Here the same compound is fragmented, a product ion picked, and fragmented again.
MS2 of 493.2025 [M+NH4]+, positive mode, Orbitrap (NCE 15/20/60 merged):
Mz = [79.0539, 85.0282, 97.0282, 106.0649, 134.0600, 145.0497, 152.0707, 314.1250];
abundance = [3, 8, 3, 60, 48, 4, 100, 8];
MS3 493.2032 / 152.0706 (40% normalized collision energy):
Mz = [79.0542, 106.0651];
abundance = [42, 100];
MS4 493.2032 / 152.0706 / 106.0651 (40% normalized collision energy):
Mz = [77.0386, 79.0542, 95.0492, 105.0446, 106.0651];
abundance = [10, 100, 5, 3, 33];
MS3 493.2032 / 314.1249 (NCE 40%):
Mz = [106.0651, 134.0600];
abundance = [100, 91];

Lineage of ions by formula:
C20H33N2O12+, minus C12H23NO10 gives C8H10NO2+, minus CH2O2 gives C7H8N+
C20H33N2O12+, minus C6H13NO5 gives C14H20NO7+
1. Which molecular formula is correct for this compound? C20H29NO12
2. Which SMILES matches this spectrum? OC1C(OC(C(N)=O)c2ccccc2)OC(COC2OC(CO)C(O)C(O)C2O)C(O)C1O
